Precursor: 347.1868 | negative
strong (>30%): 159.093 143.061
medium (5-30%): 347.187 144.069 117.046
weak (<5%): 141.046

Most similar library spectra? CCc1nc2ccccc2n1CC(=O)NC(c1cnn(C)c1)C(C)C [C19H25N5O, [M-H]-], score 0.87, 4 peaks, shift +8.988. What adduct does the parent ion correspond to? [M-H]-. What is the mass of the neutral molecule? 348.1950. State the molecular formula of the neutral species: C21H24N4O. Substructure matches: urea, benzene ring, imidazole. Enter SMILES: c1cccc2nc(C(C)C)n(C3CN(C(=O)Nc4ccc(C)cc4)C3)c12. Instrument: Orbitrap ID-X, MSn scans merged into one pseudo-MS2. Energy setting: stepped or merged NCE 20/30/40/60.
